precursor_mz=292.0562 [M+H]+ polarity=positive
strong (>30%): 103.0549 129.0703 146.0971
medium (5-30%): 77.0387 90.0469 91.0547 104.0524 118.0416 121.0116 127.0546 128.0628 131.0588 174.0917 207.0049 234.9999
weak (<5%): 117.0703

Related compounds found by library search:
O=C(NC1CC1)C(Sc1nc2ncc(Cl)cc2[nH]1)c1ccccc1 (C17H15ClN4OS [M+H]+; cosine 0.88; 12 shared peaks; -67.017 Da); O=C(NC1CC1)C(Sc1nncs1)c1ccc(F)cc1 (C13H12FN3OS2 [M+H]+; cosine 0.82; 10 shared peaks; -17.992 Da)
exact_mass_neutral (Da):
291.0500
Neutral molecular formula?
C13H13N3OS2
MS2 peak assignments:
146.0971 C10H12N+; 103.0549 C8H7+; 91.0547 C7H7+
Which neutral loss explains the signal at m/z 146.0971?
C3H2N2OS2
Structurally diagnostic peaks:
91.0547 = benzyl/tropylium; 77.0387 = phenyl
Detected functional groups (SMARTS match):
amide, thioether, benzene ring
Candidate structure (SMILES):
O=C(NC1CC1)C(Sc1nncs1)c1ccccc1
Instrument:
Bruker timsTOF Pro 2
CE:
stepped 20/40/60 eV
CCS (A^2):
162.4
